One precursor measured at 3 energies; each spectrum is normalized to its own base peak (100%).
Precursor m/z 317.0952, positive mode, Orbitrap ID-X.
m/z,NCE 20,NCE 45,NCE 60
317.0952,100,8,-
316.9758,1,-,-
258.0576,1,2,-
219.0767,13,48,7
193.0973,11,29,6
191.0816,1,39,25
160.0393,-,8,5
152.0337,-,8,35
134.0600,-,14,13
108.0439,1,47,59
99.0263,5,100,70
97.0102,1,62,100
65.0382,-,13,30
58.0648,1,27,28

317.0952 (C16H17N2O3S+) dominates at low energy and 97.0102 (C5H5S+) at high energy.
- Ionized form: [M+H]+
- What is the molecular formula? C16H16N2O3S
- SMILES: CN1CCOc2ccc(NC(=O)Cc3cccs3)cc2C1=O
